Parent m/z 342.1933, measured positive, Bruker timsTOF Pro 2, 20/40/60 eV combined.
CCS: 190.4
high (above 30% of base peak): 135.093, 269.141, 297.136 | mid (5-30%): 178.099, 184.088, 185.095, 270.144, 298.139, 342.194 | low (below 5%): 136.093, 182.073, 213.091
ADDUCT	[M+H]+
NEUTRAL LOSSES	C2H7N (dimethylamine or ethylamine) to 297.136
FORMULA	C18H23N5O2
SMILES	CN(C)C(C(=O)Nc1ccc(N2CCOCC2)cn1)c1cccnc1
